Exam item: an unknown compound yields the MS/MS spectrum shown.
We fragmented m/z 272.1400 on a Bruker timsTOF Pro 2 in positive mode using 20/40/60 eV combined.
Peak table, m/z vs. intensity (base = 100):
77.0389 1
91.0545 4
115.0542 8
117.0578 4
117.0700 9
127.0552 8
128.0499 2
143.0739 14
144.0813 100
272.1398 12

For [M+H]+ the neutral molecule weighs 272.1400 - 1.0073 = 271.1327.
Searched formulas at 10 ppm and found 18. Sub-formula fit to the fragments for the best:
C12H18FN3O3 -1.8 ppm, 12%
C15H17N3O2 +2.4 ppm, 100%
C13H22NO3P -3.7 ppm, 12%
C10H18ClN7 +5.5 ppm, 12%
C8H14FN9O +8.1 ppm, 100%
Parsimony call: C15H17N3O2 (+2.4 ppm, RDBE 9) beats C8H14FN9O, which covers the fragments equally but needs more heteroatom kinds.
Interpretation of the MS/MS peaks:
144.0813 C10H10N+, loss of C5H8N2O2
143.0739 C10H9N+, loss of C5H9N2O2
127.0552 C10H7+, loss of C5H11N3O2
117.0578 C8H7N+, loss of C7H11N2O2
115.0542 C9H7+, loss of C6H11N3O2
Portions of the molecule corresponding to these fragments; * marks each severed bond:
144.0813 *CCc1cc2ccccc2[nH]1
143.0739 *CCc1cc2ccccc2[nH]1
117.0578 *c1cc2ccccc2[nH]1
Answer: C15H17N3O2, c1ccc2[nH]c(CCN3C(=O)NC(CC)C3=O)cc2c1
A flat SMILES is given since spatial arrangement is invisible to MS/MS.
